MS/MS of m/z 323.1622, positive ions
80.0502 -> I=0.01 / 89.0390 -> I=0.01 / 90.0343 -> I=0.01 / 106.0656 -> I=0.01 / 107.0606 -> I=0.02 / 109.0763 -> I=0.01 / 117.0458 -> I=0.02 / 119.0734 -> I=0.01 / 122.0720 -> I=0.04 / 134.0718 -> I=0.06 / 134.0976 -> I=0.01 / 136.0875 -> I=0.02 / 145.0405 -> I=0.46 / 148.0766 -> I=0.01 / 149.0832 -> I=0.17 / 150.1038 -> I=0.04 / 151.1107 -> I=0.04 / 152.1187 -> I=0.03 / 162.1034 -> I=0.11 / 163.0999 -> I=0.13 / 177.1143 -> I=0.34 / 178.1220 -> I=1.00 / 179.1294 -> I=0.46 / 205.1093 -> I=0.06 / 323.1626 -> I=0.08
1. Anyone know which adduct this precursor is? [M+H]+
2. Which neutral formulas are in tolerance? C17H18N6O (+2.2 ppm), C9H19F5N6O (+2.7 ppm), C17H26N2S2 (+3.7 ppm), C16H22N2O5 (+6.4 ppm), C15H28Cl2N2O (-9.1 ppm); 39 CHNOPSFCl formulas within 10 ppm
3. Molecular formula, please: C17H18N6O
4. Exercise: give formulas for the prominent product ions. 179.1294 C9H15N4+; 177.1143 C9H13N4+; 163.0999 C8H11N4+; 149.0832 C7H9N4+; 145.0405 C8H5N2O+
5. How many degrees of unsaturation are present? 12
6. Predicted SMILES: CCNc1cc2c(nn1)CCN(C(=O)c1n[nH]c3ccccc13)C2
7. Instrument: Bruker timsTOF Pro 2
8. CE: 40 eV
9. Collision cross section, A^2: 183.0
